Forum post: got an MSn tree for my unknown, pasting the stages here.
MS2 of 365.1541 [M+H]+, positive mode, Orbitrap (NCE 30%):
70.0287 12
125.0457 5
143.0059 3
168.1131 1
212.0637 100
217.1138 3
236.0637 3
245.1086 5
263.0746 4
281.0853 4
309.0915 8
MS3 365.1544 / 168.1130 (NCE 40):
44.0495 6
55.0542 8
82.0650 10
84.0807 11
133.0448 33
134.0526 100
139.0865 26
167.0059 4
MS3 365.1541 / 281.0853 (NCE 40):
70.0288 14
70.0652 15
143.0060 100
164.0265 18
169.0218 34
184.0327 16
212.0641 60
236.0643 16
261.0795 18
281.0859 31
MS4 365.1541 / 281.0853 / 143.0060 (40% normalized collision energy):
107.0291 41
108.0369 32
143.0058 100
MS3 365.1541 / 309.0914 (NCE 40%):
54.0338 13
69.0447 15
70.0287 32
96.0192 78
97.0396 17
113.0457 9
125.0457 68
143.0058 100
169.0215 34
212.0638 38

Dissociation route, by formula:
C18H23ClFN4O+, minus C4H8 gives C14H15ClFN4O+
formula	C18H22ClFN4O
smiles	CC(C)(C)n1cc(C(=O)N2CCCC2Cc2c(F)cccc2Cl)nn1
